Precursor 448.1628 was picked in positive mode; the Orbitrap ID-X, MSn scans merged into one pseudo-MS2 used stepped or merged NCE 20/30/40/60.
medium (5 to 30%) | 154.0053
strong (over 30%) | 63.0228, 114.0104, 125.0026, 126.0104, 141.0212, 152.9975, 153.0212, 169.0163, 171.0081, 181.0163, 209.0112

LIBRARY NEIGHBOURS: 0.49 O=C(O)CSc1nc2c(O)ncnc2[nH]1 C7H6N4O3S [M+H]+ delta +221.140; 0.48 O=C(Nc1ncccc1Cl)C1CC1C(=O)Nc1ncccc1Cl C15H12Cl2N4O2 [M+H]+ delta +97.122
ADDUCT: [M+H]+
FORMULA: C22H26ClN3O5
SMILES: COc1cc(NC(=O)Cn2c3ccc(Cl)cc3c(=O)n2C(C)(C)C)cc(OC)c1OC
